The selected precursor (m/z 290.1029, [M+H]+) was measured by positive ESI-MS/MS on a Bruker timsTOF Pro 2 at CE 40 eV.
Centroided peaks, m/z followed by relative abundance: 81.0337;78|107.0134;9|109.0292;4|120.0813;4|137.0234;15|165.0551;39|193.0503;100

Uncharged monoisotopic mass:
289.0950
Elemental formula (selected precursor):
C15H16NO5+
Can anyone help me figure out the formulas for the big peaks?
193.0503 C10H9O4+, 165.0551 C9H9O3+, 137.0234 C7H5O3+, 120.0813 C8H10N+, 109.0292 C6H5O2+, 107.0134 C6H3O2+, 81.0337 C5H5O+
m/z 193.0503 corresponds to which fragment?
C10H9O4+
Loss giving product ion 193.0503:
C5H7NO
Predicted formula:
C15H15NO5
Ring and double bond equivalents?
9
Functional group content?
amide; methoxy; benzene ring; furan
Please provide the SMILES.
COc1cc(C(=O)NCc2ccco2)cc2c1OCCO2
Name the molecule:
N-[(furan-2-yl)methyl]-8-methoxy-2,3-dihydro-1,4-benzodioxine-6-carboxamide
